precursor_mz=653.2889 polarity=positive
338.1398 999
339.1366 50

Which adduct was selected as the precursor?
[2M+Na]+
Candidate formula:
C16H18FN5O
Instrument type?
Bruker timsTOF Pro 2
Which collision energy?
20 eV
